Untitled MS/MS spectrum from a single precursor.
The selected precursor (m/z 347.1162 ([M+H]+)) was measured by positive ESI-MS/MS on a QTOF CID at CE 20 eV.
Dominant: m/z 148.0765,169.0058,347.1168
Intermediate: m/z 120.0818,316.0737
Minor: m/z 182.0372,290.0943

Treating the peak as [M+H]+ leaves a neutral of 347.1162 - 1.0073 = 346.1089 Da.
The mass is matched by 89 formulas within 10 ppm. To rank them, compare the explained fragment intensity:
C13H16F2N4O5 +0.1 ppm, 100%
C18H19ClN2O3 +1.5 ppm, 100%
C17H19N2O4P +2.0 ppm, 100%
C16H18N4O3S -3.0 ppm, 100%
C16H15FN4O4 +3.4 ppm, 100%
While C18H19ClN2O3 and C13H16F2N4O5 explain an equal share of the peaks, the assignment goes to C18H19ClN2O3 (+1.5 ppm, RDBE 10).
Peak-by-peak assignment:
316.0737 C17H15ClNO3+, loss of methylamine (CH5N)
290.0943 C16H17ClNO2+, loss of C2H3NO
182.0372 C9H9ClNO+, loss of C9H11NO2
169.0058 C8H6ClO2+, loss of C10H14N2O
148.0765 C9H10NO+, loss of C9H10ClNO2
120.0818 C8H10N+, loss of C10H10ClNO3
Hence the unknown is CNC(=O)c1ccc(CN(C)C(=O)c2ccc(Cl)cc2OC)cc1, corresponding to C18H19ClN2O3.
